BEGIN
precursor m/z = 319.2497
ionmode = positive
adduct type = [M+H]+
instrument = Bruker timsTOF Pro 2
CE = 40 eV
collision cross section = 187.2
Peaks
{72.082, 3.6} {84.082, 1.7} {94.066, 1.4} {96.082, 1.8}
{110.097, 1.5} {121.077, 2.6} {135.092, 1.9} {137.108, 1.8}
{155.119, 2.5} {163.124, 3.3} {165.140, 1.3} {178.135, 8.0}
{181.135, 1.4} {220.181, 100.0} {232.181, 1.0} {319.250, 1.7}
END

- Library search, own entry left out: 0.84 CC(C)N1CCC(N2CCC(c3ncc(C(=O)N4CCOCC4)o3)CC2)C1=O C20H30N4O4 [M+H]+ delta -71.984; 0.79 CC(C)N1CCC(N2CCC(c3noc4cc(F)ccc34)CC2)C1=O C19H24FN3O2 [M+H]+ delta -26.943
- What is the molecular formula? C18H30N4O
- In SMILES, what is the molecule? CC(C)N1CCC(N2CCC(c3ccnn3CCC)CC2)C1=O
